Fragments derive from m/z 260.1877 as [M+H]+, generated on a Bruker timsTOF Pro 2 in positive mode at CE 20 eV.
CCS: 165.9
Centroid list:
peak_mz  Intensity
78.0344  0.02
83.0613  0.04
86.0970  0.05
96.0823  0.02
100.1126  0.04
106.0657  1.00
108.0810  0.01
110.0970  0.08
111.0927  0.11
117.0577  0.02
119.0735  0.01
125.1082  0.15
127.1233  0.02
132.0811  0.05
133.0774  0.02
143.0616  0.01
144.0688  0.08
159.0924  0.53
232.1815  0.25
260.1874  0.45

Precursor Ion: C14H22N5+
Formula: C14H21N5
Smiles: CC(C)N(C)Cc1cn(C(C)c2ccccn2)nn1
